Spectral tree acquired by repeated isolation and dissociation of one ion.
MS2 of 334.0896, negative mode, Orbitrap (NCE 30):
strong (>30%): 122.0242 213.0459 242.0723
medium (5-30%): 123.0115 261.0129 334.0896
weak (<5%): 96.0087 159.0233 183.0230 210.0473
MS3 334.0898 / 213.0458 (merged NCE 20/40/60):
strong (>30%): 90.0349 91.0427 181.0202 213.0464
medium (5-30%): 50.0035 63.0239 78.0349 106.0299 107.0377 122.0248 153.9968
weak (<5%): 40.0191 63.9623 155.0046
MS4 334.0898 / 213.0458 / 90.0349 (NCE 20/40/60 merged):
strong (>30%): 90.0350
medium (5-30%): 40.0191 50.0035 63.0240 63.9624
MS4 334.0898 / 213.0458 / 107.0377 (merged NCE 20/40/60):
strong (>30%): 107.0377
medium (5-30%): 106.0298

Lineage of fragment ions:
C12H20N3O4S2-, minus C3H9N2OS gives C9H11NO3S-, minus C3H7O3S gives C6H4N-
1. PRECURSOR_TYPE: [M-H]-
2. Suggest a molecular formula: C12H21N3O4S2
3. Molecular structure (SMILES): CN=S(=O)(c1ccc(NS(=O)(=O)CCOC)cc1)N(C)C
